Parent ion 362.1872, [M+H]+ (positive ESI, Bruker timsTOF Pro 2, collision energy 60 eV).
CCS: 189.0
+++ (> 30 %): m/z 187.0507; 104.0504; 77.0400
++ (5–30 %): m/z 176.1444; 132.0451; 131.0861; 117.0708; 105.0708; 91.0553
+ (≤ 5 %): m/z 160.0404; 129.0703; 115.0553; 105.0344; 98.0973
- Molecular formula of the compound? C22H23N3O2
- Canonical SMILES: O=C(c1nn(-c2ccccc2)cc1O)N1CCCC(c2ccccc2)CC1
